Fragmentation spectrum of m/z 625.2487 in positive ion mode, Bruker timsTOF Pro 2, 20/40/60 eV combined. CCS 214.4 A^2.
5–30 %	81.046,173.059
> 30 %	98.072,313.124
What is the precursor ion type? [2M+H]+
What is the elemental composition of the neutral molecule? C14H15F3N4O
Major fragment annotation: 98.072 C4H8N3+
Predicted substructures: urea; benzene ring; pyrazole; trifluoromethyl
Structure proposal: Cc1cc(C(F)(F)F)ccc1CNC(=O)NCc1cc[nH]n1
Putative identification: 1-{[2-methyl-4-(trifluoromethyl)phenyl]methyl}-3-[(1H-pyrazol-3-yl)methyl]urea
